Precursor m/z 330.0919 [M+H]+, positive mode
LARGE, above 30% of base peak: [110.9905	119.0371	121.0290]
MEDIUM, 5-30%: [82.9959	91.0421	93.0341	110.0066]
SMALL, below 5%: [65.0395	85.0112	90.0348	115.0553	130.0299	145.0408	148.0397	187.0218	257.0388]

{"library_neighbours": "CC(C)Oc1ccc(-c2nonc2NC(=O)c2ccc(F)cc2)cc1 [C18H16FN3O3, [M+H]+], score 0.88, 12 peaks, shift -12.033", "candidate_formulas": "C16H15N3O3S (+3.7 ppm), C14H17FNO5P (+5.4 ppm), C9H16FN3O9 (-7.4 ppm), C13H17ClFN5S (-9.4 ppm); 71 CHNOPSFCl formulas within 10 ppm", "formula": "C16H15N3O3S", "fragments": "110.9905 C5H3OS+; 110.0066 C5H4NS+; 93.0341 C6H5O+; 82.9959 C4H3S+", "name": "N-{4-[4-(propan-2-yloxy)phenyl]-1,2,5-oxadiazol-3-yl}thiophene-2-carboxamide", "smiles": "CC(C)Oc1ccc(-c2nonc2NC(=O)c2cccs2)cc1", "instrument": "Bruker timsTOF Pro 2", "collision_energy": "60 eV"}
